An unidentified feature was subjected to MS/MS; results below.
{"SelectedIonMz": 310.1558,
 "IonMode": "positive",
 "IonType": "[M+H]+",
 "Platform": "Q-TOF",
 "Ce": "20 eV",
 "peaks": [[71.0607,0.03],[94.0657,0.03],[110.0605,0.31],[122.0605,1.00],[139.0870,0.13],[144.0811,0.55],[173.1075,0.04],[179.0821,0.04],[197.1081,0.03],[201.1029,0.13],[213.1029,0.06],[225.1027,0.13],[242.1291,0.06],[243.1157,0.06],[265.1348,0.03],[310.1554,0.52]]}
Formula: C18H19N3O2
Smiles: Cn1cc(CC(=O)NCc2cnc(C3CC3)o2)c2ccccc21
